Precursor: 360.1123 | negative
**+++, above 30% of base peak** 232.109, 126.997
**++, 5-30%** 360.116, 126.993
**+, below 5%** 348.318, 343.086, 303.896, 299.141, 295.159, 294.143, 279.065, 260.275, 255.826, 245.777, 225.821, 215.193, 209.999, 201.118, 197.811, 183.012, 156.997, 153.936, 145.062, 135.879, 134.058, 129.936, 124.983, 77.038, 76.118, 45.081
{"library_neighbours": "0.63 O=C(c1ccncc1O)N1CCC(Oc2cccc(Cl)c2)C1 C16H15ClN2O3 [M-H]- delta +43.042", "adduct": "[M-H]-", "candidate_formulas": "C10H22Cl2FN7O2 (-0.1 ppm), C18H20ClN3O3 (+0.7 ppm), C14H18F3N5OS (+3.2 ppm), C12H25Cl2N3O5 (+6.8 ppm), C13H26ClFNO5P (-7.0 ppm); 88 CHNOPSFCl formulas within 10 ppm", "formula": "C18H20ClN3O3", "precursor_ion": "C18H19ClN3O3-", "rdbe": "10", "smiles": "CC1Cc2c(C(=O)N3CC(Oc4ccccc4Cl)C3)n[nH]c2C(C)O1", "instrument": "Bruker timsTOF Pro 2", "collision_energy": "20/40/60 eV combined", "ccs": "204.1"}
